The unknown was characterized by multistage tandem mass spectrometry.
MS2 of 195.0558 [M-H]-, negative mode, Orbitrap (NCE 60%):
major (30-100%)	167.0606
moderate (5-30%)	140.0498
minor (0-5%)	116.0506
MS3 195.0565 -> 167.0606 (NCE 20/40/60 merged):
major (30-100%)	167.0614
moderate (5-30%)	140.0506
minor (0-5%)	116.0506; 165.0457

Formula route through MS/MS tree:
C12H7N2O- -(CO)-> C11H7N2-
{"formula": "C12H8N2O", "name": "9H-pyrido[3,4-b]indole-1-carbaldehyde", "smiles": "O=Cc1nccc2c1[nH]c1ccccc12"}
